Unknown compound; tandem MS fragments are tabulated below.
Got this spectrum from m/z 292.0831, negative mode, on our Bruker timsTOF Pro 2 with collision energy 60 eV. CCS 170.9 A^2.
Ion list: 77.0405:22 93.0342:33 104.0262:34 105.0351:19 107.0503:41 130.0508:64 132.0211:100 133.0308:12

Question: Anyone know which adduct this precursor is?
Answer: [M-H]-
Question: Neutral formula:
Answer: C14H15NO6
Question: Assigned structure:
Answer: O=C(O)C1COCCN1C(=O)Cc1ccc2c(c1)OCO2
